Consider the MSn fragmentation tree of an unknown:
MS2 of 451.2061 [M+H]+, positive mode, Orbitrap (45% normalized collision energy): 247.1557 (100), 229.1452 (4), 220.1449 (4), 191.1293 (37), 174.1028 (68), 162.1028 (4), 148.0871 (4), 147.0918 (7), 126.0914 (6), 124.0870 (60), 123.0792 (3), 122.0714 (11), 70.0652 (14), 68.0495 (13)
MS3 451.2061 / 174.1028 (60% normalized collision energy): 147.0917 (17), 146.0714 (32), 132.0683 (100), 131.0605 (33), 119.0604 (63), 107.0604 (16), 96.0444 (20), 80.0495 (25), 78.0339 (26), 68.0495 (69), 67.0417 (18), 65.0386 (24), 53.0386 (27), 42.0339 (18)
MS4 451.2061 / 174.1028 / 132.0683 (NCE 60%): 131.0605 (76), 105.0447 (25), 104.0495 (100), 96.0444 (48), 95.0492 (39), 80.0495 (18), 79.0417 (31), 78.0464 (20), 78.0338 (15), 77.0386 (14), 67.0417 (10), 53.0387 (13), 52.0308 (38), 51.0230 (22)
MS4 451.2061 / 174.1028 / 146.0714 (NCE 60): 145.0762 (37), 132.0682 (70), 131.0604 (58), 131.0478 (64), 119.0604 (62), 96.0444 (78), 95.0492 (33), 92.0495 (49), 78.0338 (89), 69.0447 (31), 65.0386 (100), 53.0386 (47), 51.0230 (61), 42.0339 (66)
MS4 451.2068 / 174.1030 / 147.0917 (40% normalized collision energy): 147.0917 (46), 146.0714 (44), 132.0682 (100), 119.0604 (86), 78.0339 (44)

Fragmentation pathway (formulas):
C21H26F3N6O2+, minus C11H14F3N3O2 gives C10H12N3+, minus C2H4N gives C8H8N2+
C21H26F3N6O2+, minus C11H14F3N3O2 gives C10H12N3+, minus C2H4 gives C8H8N3+
C21H26F3N6O2+, minus C11H14F3N3O2 gives C10H12N3+, minus CHN gives C9H11N2+
What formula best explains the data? C21H25F3N6O2
Give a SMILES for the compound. CCC(=O)N1CCC(Nc2ncnc3c2CN(c2cnc(OC)c(C(F)(F)F)c2)CC3)C1
Compound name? Leniolisib
